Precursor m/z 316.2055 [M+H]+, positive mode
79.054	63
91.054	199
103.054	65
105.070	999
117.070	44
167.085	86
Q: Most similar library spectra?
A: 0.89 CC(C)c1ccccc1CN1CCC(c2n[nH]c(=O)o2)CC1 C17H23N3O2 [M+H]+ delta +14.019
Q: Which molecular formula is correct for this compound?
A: C23H25N
Q: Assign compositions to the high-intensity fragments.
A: 167.085 C13H11+, 105.070 C8H9+, 103.054 C8H7+, 91.054 C7H7+, 79.054 C6H7+
Q: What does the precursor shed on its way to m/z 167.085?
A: C10H15N
Q: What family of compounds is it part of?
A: Benzenoids > Benzene and substituted derivatives > Diphenylmethanes
Q: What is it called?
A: fendiline
Q: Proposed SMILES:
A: CC(NCCC(c1ccccc1)c1ccccc1)c1ccccc1
Q: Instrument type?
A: Orbitrap ID-X
Q: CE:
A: NCE 60%
